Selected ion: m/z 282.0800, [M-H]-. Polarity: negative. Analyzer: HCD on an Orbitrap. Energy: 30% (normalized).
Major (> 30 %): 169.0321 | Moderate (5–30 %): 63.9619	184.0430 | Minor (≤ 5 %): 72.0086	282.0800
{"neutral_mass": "283.0878", "formula": "C13H17NO4S", "groups": "carboxylic acid; sulfonamide; benzene ring", "smiles": "C=CCC(NS(=O)(=O)c1ccccc1CC)C(=O)O"}
